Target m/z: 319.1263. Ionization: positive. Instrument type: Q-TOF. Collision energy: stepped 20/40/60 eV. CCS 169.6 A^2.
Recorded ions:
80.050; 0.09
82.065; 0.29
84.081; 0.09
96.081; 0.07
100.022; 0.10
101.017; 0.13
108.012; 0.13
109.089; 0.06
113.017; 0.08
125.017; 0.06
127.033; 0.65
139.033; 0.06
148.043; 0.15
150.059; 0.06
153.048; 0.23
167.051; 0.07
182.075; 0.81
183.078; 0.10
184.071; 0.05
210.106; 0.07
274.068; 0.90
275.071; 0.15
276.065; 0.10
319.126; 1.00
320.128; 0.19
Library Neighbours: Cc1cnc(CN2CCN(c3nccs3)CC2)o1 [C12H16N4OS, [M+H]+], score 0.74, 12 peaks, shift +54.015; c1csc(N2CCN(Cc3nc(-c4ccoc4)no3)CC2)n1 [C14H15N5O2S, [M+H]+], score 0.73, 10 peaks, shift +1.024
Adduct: [M+H]+
Formula: C12H22N4O2S2
Fragments: 274.068 C10H16N3O2S2+, 182.075 C8H12N3S+, 153.048 C7H9N2S+, 148.043 C5H10NO2S+, 127.033 C5H7N2S+, 108.012 C2H6NO2S+, 101.017 C3H5N2S+, 82.065 C5H8N+
Smiles: CN(C)S(=O)(=O)CCCN1CCN(c2nccs2)CC1
